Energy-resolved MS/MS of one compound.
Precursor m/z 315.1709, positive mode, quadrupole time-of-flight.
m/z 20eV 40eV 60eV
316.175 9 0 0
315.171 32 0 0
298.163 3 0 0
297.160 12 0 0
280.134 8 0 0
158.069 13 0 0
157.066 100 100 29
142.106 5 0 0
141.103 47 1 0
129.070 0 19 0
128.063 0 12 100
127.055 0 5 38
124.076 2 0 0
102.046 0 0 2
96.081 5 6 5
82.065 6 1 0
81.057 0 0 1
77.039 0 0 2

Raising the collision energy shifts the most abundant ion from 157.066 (C11H9O+) to 128.063 (C10H8+).
{"adduct": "[M+H]+", "fragments": "297.160 C18H21N2O2+; 157.066 C11H9O+; 141.103 C7H13N2O+; 129.070 C10H9+; 128.063 C10H8+; 127.055 C10H7+", "formula": "C18H22N2O3", "smiles": "NC(=O)CC1(O)CCCN(C(=O)c2ccc3c(c2)CCC=C3)C1"}
